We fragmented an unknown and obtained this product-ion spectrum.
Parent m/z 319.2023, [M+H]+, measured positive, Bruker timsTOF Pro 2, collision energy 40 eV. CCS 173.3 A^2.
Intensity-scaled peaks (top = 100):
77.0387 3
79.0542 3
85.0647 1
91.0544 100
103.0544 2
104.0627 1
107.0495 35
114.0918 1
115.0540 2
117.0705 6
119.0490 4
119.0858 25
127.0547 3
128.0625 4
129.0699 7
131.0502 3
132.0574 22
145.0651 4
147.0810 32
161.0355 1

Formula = C18H26N2O3
Smiles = CNC(=O)C1(COC)CCCN1Cc1ccccc1OC1CC1
